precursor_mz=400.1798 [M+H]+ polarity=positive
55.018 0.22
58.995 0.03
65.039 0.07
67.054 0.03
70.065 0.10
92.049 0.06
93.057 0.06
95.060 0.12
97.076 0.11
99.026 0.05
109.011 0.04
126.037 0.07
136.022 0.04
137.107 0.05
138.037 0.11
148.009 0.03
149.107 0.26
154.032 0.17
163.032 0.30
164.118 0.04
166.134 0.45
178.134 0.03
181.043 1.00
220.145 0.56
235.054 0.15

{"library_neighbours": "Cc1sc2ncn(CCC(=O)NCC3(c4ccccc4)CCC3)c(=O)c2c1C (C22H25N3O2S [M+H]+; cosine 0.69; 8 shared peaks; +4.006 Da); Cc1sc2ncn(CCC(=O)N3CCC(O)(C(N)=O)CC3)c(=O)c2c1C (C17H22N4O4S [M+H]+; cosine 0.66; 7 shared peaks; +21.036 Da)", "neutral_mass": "399.1729", "formula": "C20H25N5O2S", "precursor_ion": "C20H26N5O2S+", "fragments": "235.054 C11H11N2O2S+, 220.145 C12H18N3O+, 181.043 C8H9N2OS+, 166.134 C9H16N3+, 163.032 C8H7N2S+, 149.107 C9H13N2+, 95.060 C5H7N2+, 55.018 C3H3O+", "smiles": "Cc1c(C)sc2ncn(CCC(=O)N3CCCC(c4cc(C)[nH]n4)C3)c(=O)c12", "instrument": "Orbitrap ID-X, MSn scans merged into one pseudo-MS2", "collision_energy": "stepped or merged NCE 20/30/40/60"}
